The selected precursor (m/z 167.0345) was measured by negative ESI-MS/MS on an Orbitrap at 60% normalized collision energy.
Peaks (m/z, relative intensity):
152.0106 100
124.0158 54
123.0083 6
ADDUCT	[M-H]-
FORMULA	C8H8O4
SMILES	COc1cc(C=O)cc(O)c1O
NAME	3,4-Dihydroxy-5-methoxybenzaldehyde
REPORTED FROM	Pluchea indica
